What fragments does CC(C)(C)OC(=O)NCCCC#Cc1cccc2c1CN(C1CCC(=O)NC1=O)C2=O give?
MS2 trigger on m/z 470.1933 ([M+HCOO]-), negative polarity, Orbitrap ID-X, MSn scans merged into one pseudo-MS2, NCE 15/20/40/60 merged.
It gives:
{41.9984, 45} (CNO-)|{70.0298, 35} (C3H4NO-)|{112.0405, 41} (C5H6NO2-)|{125.0357, 3} (C5H5N2O2-)|{238.0748, 5} (C14H10N2O2-)|{262.0874, 2} (C17H12NO2-)|{279.1139, 8} (C17H15N2O2-)|{305.0931, 3} (C18H13N2O3-)|{306.1246, 2} (C18H16N3O2-)|{307.1088, 11} (C18H15N2O3-)|{324.1353, 22} (C18H18N3O3-)|{350.1141, 100} (C19H16N3O4-)|{424.1872, 53} (C23H26N3O5-)
